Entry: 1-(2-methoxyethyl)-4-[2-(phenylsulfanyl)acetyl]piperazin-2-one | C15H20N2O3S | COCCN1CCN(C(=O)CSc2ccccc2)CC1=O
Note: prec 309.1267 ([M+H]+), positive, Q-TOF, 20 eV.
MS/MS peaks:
```text
{123.0269, 4%} C7H7S+
{125.0719, 9%} C6H9N2O+
{127.0874, 28%} C6H11N2O+
{131.1187, 4%} C6H15N2O+
{159.1137, 41%} C7H15N2O2+
{168.0902, 16%} C8H12N2O2+
{252.1062, 4%} C13H18NO2S+
{277.1013, 100%} C14H17N2O2S+
{309.1275, 17%} C15H21N2O3S+
```
